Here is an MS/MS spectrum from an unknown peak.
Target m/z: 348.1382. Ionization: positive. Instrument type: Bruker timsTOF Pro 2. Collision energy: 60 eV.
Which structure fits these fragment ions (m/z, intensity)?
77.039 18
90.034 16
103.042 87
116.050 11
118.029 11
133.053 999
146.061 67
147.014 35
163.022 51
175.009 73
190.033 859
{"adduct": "[M+H]+", "formula": "C17H21N3O3S", "smiles": "COc1ccc(-c2ncc(C(=O)N3CCNC(CCO)C3)s2)cc1"}
